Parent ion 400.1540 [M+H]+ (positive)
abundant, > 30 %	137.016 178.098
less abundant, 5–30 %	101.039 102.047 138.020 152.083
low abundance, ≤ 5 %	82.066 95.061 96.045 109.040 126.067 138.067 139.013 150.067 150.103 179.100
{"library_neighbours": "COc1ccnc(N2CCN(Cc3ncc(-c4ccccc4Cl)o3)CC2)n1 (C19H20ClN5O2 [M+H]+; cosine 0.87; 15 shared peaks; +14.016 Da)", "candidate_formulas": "C20H22ClN5O2 (+1.3 ppm), C14H22F4N5O2P (+5.0 ppm), C14H21N7O7 (-8.8 ppm); 118 CHNOPSFCl formulas within 10 ppm", "formula": "C20H22ClN5O2", "fragments": "178.098 C9H12N3O+; 109.040 C5H5N2O+", "smiles": "c1cc(Cl)ccc1-c1oc(CN2CCN(c3nccc(OC)n3)CC2)nc1C", "instrument": "Bruker timsTOF Pro 2", "collision_energy": "60 eV", "ccs": "204.5"}
